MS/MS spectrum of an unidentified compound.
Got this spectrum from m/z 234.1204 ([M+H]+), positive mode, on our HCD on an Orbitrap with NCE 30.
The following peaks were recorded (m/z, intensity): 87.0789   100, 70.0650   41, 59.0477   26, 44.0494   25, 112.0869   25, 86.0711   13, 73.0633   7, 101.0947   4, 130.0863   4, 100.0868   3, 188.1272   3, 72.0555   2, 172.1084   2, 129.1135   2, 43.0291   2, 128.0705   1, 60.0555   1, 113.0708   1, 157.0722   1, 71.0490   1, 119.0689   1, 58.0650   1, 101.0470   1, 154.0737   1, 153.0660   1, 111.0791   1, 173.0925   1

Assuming [M+H]+, subtracting the adduct gives 234.1204 - 1.0073 = 233.1131 Da for the neutral.
3 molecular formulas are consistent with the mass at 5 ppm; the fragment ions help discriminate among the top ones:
C8H11N9 -2.7 ppm, 93%
C7H15N5O4 +3.1 ppm, 100%
C10H14F3N3 -3.7 ppm, 93%
For C7H15N5O4, m/z 130.0863 corresponds to C6H12NO2+; C8H11N9 offers no such fragment.
Highest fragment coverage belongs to C7H15N5O4, which deviates by +3.1 ppm and has RDBE 3.
Sub-formulas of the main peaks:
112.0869 C5H10N3+, loss of C2H6N2O4
87.0789 C3H9N3+, loss of C4H7N2O4
86.0711 C3H8N3+, loss of C4H8N2O4
73.0633 C2H7N3+, loss of C5H9N2O4
70.0650 C4H8N+, loss of C3H8N4O4
59.0477 CH5N3+, loss of C6H11N2O4
44.0494 C2H6N+, loss of C5H10N4O4
Class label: Amino acids, peptides, and analogues
Pretty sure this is COC(=O)C(N)CCCN=C(N)N[N+](=O)[O-] - formula checks out as C7H15N5O4.
